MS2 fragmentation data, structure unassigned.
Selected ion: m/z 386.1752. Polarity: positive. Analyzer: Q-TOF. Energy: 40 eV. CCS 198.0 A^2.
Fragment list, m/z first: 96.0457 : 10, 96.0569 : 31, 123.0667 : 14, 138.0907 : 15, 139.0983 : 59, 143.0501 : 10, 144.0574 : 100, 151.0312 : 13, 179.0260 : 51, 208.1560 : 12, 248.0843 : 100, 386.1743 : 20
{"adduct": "[M+H]+", "formula": "C20H24ClN5O", "smiles": "CN(Cc1nccc(N)n1)C1CCN(C(=O)C2CC2c2cccc(Cl)c2)C1"}
